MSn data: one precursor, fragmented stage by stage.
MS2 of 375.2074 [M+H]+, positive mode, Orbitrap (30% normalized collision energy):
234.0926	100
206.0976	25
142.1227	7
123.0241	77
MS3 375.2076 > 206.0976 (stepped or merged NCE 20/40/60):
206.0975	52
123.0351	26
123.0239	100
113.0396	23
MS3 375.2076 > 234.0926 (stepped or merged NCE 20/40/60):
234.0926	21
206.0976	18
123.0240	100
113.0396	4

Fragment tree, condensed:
C21H28FN2O3+ -(C9H15NO2)-> C12H13FNO+
C21H28FN2O3+ -(C8H15NO)-> C13H13FNO2+
formula: C21H27FN2O3
smiles: O=C(c1ccc(F)cc1)N1CCCC(C(=O)N2CCOC3CCCCC32)C1
name: 4-[1-(4-fluorobenzoyl)piperidine-3-carbonyl]-octahydro-2H-1,4-benzoxazine
